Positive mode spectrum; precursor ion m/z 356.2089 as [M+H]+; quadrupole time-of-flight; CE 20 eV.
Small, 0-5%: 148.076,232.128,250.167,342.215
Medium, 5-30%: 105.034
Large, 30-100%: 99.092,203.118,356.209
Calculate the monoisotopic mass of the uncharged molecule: 355.2008
Give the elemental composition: C19H25N5O2
Which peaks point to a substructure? 105.034 = benzoyl
Detected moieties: amide; tertiary amine; benzene ring; piperazine; pyrazole
Q: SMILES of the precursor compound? C1CN(CC(=O)Nc2c(C)nn(C)c2C)CCN1C(=O)c1ccccc1
